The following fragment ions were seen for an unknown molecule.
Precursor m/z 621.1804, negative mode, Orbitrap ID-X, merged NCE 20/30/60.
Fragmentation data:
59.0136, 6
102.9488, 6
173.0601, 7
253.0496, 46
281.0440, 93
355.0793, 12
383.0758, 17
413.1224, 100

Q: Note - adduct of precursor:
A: [M+HCOO]-
Q: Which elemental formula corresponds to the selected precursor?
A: C29H33O15-
Q: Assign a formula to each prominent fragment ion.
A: 413.1224 C22H21O8-, 383.0758 C20H15O8-, 281.0440 C16H9O5-, 253.0496 C15H9O4-, 173.0601 C11H9O2-
Q: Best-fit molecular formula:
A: C28H32O13
Q: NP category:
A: Shikimates and Phenylpropanoids / Lignans / Arylnaphthalene and aryltetralin lignans
Q: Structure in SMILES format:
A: COc1cc(C2c3cc4c(c(OC5OC(CO)C(O)C(O)C5O)c3CC3COC(=O)C32)OCO4)cc(OC)c1OC
Q: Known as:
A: (-)-beta-Peltatin-5-o-beta-D-glucopyranoside
Q: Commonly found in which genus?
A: Podophyllum
